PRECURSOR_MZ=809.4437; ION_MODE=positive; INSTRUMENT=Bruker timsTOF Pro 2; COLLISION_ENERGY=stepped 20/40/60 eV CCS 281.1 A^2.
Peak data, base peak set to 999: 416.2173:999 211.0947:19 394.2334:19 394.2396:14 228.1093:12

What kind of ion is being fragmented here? [2M+Na]+. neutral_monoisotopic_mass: 393.2277. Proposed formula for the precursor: C42H54N14NaO2+. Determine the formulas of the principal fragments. 416.2173 C21H27N7NaO+. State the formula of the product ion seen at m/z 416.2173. C21H27N7NaO+. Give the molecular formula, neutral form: C21H27N7O. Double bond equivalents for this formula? 12. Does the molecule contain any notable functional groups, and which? nitrile; urea; pyridine; piperazine; pyrazole. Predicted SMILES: Cc1cc(NC(=O)N2CCN(c3ccc(C#N)cn3)CC2)nn1C1CCCCC1. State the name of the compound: 4-(5-cyanopyridin-2-yl)-N-(1-cyclohexyl-5-methyl-1H-pyrazol-3-yl)piperazine-1-carboxamide.
